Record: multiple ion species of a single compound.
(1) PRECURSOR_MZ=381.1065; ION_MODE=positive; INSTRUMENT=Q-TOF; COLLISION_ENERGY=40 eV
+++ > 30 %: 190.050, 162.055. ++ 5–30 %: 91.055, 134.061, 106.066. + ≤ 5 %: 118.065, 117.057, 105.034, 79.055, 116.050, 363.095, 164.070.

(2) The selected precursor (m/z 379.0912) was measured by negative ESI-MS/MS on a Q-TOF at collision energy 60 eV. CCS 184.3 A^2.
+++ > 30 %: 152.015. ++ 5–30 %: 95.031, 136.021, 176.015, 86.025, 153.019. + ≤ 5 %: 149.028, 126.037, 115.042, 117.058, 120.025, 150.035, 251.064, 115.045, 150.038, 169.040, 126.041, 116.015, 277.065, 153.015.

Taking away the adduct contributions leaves 380.0992 from 381.1065 as [M+H]+, 380.0985 from 379.0912 as [M-H]-.
{"formula": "C18H15F3N2O4", "fragments": "from the [M+H]+ precursor, 162.055 C9H8NO2+, 134.061 C8H8NO+, 118.065 C8H8N+, 117.057 C8H7N+, 106.066 C7H8N+", "smiles": "O=C(Nc1ccc(F)cc1OCC(F)F)c1cccc(N2CCOC2=O)c1"}
